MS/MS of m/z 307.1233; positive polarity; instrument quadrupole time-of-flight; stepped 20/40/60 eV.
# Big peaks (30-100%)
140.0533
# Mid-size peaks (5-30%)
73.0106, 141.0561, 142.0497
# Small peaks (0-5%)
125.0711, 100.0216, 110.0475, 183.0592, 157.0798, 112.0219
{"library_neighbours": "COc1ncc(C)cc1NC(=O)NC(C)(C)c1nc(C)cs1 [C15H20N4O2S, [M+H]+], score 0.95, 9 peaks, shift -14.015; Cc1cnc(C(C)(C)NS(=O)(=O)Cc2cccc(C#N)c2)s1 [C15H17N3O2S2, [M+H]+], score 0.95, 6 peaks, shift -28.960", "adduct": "[M+H]+", "candidate_formulas": "C14H18N4O2S (+3.2 ppm), C10H18N4O7 (-5.0 ppm), C11H22N4O2S2 (-7.8 ppm); 43 CHNOPSFCl formulas within 10 ppm", "formula": "C14H18N4O2S", "smiles": "COc1ncccc1NC(=O)NC(C)(C)c1ncc(C)s1"}
